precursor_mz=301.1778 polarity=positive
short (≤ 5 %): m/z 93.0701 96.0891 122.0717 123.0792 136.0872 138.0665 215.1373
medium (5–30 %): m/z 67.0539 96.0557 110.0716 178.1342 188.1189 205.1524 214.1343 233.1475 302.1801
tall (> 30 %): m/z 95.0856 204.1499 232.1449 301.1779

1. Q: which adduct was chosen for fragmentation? [M+H]+
2. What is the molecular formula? C15H20N6O
3. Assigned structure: c1ncnn1C(C)C(=O)Nc1cc(C2CC3CCC2C3)[nH]n1
4. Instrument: Bruker timsTOF Pro 2
5. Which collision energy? stepped 20/40/60 eV
6. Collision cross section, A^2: 178.7
